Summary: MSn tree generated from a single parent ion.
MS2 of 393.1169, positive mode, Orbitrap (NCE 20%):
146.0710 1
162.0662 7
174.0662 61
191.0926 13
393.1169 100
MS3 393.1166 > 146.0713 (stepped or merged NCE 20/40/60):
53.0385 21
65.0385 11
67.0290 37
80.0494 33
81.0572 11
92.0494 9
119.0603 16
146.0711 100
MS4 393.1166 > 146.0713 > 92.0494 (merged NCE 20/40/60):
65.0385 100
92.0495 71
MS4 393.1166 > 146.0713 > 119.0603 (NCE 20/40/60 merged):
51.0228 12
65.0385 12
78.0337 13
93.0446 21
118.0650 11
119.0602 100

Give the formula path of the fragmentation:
C18H16F3N4O3+ -(C10H8F3NO3)-> C8H8N3+ -(C2H2N2)-> C6H6N+
C18H16F3N4O3+ -(C10H8F3NO3)-> C8H8N3+ -(CHN)-> C7H7N2+
{"adduct": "[M+H]+", "formula": "C18H15F3N4O3", "smiles": "O=C(Cc1ccc(OC(F)(F)F)cc1)N1CCc2nc3cc[nH]n3c(=O)c2C1", "name": "7-{2-[4-(trifluoromethoxy)phenyl]acetyl}-5,6,7,8-tetrahydropyrazolo[1,5-a]pyrido[4,3-d]pyrimidin-9(1H)-one"}
